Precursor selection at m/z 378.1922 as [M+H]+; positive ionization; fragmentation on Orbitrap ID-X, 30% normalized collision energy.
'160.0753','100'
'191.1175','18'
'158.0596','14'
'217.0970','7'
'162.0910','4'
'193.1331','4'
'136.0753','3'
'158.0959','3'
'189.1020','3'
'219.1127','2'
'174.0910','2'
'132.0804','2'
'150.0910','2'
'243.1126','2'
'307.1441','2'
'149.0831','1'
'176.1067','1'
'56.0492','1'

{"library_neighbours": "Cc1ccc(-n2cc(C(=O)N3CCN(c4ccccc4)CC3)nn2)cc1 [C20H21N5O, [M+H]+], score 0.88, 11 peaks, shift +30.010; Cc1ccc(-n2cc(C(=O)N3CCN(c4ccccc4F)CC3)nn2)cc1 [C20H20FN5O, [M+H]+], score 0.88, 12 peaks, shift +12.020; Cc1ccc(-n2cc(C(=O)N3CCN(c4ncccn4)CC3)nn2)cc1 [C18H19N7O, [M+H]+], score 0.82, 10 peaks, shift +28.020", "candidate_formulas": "C21H31NOS2 (+0.6 ppm), C21H23N5O2 (-0.7 ppm), C13H27N7O4S (+1.1 ppm), C16H26F3N5S (-3.1 ppm); 29 CHNOPSFCl formulas within 5 ppm", "formula": "C21H23N5O2", "fragments": "217.0970 C12H13N2O2+, 191.1175 C11H15N2O+, 162.0910 C10H12NO+, 160.0753 C10H10NO+, 158.0596 C10H8NO+", "smiles": "COc1cccc(N2CCN(C(=O)c3cn(-c4ccc(C)cc4)nn3)CC2)c1"}
